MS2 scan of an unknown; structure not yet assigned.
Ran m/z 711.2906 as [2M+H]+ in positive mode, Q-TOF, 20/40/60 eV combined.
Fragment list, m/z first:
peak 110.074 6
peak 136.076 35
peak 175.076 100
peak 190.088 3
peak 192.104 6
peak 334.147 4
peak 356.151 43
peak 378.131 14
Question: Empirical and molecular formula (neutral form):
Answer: C20H21NO5
Question: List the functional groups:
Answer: carboxylic acid, amide, methoxy, benzene ring
Question: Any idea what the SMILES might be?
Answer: COc1cccc(C(NC(=O)c2cccc(C3CCOC3)c2)C(=O)O)c1
